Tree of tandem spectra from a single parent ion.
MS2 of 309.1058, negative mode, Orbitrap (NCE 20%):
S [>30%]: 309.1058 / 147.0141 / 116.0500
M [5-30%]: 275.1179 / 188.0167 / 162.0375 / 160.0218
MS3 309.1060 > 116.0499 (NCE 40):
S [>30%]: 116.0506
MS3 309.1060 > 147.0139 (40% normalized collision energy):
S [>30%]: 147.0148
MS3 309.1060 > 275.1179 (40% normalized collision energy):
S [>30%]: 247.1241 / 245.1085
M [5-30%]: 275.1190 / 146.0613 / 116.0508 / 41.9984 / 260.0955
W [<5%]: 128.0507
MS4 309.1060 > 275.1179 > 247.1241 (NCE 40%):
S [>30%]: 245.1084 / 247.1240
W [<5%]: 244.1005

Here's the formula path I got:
C18H17N2OS- -(C10H11NOS)-> C8H6N-
C18H17N2OS- -(C10H12NO)-> C8H5NS-
C18H17N2OS- -(H2S)-> C18H15N2O- -(CO)-> C17H15N2-
1. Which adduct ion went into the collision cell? [M-H]-
2. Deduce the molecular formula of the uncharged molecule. C18H18N2OS
3. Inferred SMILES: Cc1cc(C)cc(NC(=O)CSc2c[nH]c3ccccc23)c1
